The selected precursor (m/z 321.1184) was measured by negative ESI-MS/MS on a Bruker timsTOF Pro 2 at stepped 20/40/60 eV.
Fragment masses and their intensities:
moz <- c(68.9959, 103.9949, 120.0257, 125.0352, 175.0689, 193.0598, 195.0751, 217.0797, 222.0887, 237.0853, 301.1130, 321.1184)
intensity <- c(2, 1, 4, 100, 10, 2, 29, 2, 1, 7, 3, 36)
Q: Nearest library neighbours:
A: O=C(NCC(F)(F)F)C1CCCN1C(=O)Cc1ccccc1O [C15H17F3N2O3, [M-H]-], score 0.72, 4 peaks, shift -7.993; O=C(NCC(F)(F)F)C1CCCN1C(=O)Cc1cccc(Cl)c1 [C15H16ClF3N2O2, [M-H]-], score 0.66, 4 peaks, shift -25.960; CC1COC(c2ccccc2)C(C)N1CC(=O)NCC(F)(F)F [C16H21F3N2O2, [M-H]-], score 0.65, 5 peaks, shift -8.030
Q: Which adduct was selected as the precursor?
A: [M-H]-
Q: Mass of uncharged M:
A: 322.1253
Q: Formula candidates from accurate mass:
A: C12H17F3N4O3 (+1.2 ppm), C9H19ClN8O3 (-3.7 ppm), C20H19ClN2 (+6.2 ppm); 50 CHNOPSFCl formulas within 10 ppm
Q: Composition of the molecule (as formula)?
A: C12H17F3N4O3
Q: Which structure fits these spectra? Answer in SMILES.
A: o1nc(C)nc1C1CN(CC(=O)NCC(F)(F)F)CC(C)O1
